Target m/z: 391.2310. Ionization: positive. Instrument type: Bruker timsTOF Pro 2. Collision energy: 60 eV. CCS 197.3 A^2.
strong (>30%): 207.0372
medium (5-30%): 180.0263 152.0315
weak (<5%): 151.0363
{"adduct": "[M+H]+", "neutral_mass": "390.2231", "precursor_ion": "C21H29F2N4O+", "formula": "C21H28F2N4O", "groups": "amide, primary amine, benzene ring, piperidine, pyrazole, aryl fluoride", "smiles": "CC(N)C1CCCN(C(=O)c2cn(C(C)(C)C)nc2-c2ccc(F)cc2F)C1"}
